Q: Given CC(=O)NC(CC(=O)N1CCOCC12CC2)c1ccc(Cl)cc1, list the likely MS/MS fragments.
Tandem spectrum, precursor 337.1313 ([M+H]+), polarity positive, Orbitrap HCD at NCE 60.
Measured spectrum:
```
55.0540; 16.6 <C4H7+>
68.0492; 2.0 <C4H6N+>
86.0597; 2.1 <C4H8NO+>
102.0462; 5.2 <C8H6+>
113.0150; 3.5 <C6H6Cl+>
114.0912; 7.5 <C6H12NO+>
137.0151; 31.6 <C8H6Cl+>
140.0260; 100.0 <C7H7ClN+>
165.0103; 40.4 <C9H6ClO+>
```
